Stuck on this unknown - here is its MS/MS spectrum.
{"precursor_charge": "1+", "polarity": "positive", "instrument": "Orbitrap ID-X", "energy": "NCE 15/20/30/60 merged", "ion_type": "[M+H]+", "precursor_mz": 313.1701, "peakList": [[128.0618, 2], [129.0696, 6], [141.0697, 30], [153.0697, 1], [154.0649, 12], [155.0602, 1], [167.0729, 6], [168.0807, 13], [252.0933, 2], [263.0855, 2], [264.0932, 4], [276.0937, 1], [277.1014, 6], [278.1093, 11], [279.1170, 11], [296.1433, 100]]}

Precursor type [M+H]+; M(neutral) = 313.1701 - 1.0073 = 312.1628 Da.
Searched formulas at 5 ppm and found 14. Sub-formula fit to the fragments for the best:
C22H20N2 +0.6 ppm, 84%
C11H25FN4O3S -1.0 ppm, 67%
C9H19F3N8O -1.8 ppm, 81%
C12H18F2N8 +1.8 ppm, 70%
C19H21FN2O -3.1 ppm, 84%
Result: C22H20N2 (+0.6 ppm, RDBE 14). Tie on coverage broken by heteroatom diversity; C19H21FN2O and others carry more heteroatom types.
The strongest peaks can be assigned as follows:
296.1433 C22H18N+, loss of ammonia (H3N)
279.1170 C22H15+, loss of H6N2
278.1093 C22H14+, loss of H7N2
168.0807 C12H10N+, loss of C10H11N
167.0729 C12H9N+, loss of C10H12N
154.0649 C11H8N+, loss of C11H13N
141.0697 C11H9+, loss of C11H12N2
129.0696 C10H9+, loss of C12H12N2
Fragment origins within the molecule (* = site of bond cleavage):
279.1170 *C(c1ccc2ccccc2c1)C(*)c1ccc2ccccc2c1
278.1093 *C(c1ccc2ccccc2c1)C(*)c1ccc2ccccc2c1
Final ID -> NC(c1ccc2ccccc2c1)C(N)c1ccc2ccccc2c1 | C22H20N2
Stereochemical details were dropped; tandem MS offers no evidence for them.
